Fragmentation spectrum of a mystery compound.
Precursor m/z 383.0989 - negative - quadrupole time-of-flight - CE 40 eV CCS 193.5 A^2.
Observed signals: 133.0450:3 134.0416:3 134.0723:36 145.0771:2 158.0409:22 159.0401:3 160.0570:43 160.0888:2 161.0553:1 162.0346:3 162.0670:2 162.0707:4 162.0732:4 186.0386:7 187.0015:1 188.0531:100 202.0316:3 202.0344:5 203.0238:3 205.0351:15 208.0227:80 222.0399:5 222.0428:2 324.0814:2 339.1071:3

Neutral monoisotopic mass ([M-H]-): 383.0989 + 1.0073 = 384.1062 Da
Mass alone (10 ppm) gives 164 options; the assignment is C19H17FN4O2S, error +1.4 ppm, RDBE 13.
Fragment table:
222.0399 C11H9FNOS-, loss of C8H7N3O
188.0531 C11H10NS-, loss of C8H6FN3O2
186.0386 C11H8NS-, loss of C8H8FN3O2
134.0723 C7H8N3-, loss of C12H8FNO2S
Fragment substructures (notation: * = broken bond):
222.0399 *Cn1c(-c2ccc(F)cc2)c(C)sc1=O
134.0723 *Nc1ccc(C2CC2)nn1
Formula C19H17FN4O2S - structure C1CC1c1ccc(NC(=O)Cn2c(-c3ccc(F)cc3)c(C)sc2=O)nn1.
